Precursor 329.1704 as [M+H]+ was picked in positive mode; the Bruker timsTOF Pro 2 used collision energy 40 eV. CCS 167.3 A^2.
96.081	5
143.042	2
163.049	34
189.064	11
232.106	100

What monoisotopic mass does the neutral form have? 328.1623
From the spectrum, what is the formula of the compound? C14H19F3N6
Fragment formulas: 232.106 C10H13F3N3+; 189.064 C8H8F3N2+; 163.049 C6H6F3N2+; 96.081 C6H10N+
Translate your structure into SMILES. C1CCN(Cc2ncnn2CC)CC1c1ncc(C(F)(F)F)[nH]1
